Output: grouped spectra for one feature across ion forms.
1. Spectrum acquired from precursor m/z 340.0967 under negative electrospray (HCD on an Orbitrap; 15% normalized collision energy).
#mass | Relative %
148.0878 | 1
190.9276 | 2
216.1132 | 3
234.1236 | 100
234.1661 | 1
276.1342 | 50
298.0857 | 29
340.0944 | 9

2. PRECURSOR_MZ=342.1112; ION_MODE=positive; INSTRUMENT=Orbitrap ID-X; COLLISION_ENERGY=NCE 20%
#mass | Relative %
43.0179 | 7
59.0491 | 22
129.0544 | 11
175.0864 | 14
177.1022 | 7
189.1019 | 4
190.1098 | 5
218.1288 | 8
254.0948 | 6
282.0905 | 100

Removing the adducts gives 341.1040 from 340.0967 as [M-H]-, 341.1039 from 342.1112 as [M+H]+.
formula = C14H19N3O5S
fragments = from the [M-H]- precursor, 298.0857 C12H16N3O4S-, 276.1342 C14H18N3O3-
smiles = CC(=O)OC(C)(C)C(=O)Nc1ccc2c(c1)N(C)S(=O)(=O)N2C
